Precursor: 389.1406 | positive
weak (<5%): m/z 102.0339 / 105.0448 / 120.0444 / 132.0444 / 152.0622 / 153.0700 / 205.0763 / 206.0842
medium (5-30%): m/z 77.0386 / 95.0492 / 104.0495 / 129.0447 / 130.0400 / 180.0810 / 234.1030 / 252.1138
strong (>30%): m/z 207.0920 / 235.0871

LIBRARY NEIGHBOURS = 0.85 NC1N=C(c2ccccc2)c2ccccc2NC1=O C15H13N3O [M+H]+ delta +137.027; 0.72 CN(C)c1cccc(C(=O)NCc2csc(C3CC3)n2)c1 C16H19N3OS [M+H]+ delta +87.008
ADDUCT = [M+H]+
CANDIDATE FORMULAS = C22H17FN4O2 (-0.6 ppm), C13H20N6O8 (-2.4 ppm), C11H19F3N6O6 (+3.9 ppm); 65 CHNOPSFCl formulas within 5 ppm
FORMULA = C22H17FN4O2
RDBE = 16
GROUPS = lactam, urea, benzene ring, aryl fluoride
SMILES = O=C(Nc1ccccc1F)NC1N=C(c2ccccc2)c2ccccc2NC1=O
INSTRUMENT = Orbitrap ID-X, MSn scans merged into one pseudo-MS2
COLLISION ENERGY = stepped or merged NCE 15/20/40/60
